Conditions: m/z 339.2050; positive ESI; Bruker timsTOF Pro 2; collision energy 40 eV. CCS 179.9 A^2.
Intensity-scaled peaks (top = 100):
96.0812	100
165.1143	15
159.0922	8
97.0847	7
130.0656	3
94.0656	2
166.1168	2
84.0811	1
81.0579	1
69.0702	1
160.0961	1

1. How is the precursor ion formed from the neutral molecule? [M+H]+
2. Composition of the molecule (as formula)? C17H22N8
3. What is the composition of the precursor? C17H23N8+
4. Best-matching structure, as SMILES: Cc1cccc(C)c1-n1nnnc1CN1CCCC1Cn1cncn1
